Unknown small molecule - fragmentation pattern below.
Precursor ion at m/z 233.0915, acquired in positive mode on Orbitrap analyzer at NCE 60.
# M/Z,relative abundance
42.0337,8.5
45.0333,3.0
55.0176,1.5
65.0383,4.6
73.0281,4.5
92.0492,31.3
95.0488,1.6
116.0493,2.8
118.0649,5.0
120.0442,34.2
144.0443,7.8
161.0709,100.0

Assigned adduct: [M+H]+. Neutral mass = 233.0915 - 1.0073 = 232.0842 Da.
Formula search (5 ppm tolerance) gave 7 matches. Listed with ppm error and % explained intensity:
C7H13ClN6O +1.2 ppm, 77%
C10H14F2N2S -1.5 ppm, 24%
C6H13N6O2P +2.0 ppm, 100%
C12H12N2O3 -2.5 ppm, 100%
Fragment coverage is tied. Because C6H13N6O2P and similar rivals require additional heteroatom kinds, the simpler C12H12N2O3 is chosen (-2.5 ppm; RDBE 8).
Fragment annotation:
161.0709 C9H9N2O+, loss of C3H4O2
144.0443 C9H6NO+, loss of C3H7NO2
73.0281 C3H5O2+, loss of C9H8N2O
45.0333 C2H5O+, loss of C10H8N2O2
Bond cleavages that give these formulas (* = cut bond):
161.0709 *n1c(C)nc2ccccc2c1=O
73.0281 *CCC(=O)O
The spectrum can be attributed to 3-(2-METHYL-4-OXO-4H-QUINAZOLIN-3-YL)-PROPIONIC ACID, C12H12N2O3, Cc1nc2ccccc2c(=O)n1CCC(=O)O.
